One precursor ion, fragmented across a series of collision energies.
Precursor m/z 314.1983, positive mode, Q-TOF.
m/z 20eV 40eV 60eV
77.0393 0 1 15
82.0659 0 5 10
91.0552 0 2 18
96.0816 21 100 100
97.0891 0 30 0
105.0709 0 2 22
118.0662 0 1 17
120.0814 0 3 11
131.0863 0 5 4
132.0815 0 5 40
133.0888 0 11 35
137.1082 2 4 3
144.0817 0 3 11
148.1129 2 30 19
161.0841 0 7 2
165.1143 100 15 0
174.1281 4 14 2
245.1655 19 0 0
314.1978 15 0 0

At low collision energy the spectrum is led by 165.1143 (C8H13N4+); at high energy, 96.0816 (C6H10N+) takes over.
Ionized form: [M+H]+. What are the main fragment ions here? 245.1655 C15H21N2O+; 165.1143 C8H13N4+; 148.1129 C10H14N+; 144.0817 C10H10N+; 133.0888 C9H11N+; 132.0815 C9H10N+; 120.0814 C8H10N+; 118.0662 C8H8N+. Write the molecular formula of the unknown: C17H23N5O. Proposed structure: Cc1ccc(NC(=O)C(C)N2CCC(n3ccnn3)C2)c(C)c1.
